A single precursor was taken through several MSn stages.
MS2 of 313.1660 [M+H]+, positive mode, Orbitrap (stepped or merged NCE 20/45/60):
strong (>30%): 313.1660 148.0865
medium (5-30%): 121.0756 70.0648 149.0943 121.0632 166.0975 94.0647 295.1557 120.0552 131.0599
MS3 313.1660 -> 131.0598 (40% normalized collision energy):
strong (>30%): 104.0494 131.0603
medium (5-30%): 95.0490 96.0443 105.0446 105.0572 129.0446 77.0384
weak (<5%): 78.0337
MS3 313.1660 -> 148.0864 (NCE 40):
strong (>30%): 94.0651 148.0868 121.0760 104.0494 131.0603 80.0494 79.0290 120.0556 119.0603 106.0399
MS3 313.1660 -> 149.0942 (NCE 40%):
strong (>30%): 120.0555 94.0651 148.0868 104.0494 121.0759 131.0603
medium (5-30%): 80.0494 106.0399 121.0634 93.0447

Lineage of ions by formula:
C17H21N4O2+ -(C9H14N2O2)-> C8H7N2+
C17H21N4O2+ -(C9H11NO2)-> C8H10N3+
C17H21N4O2+ -(C9H10NO2)-> C8H11N3+
{"formula": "C17H20N4O2", "smiles": "c1(NC(=O)c2cncc(N3CCCC3)n2)ccc(OCC)cc1"}
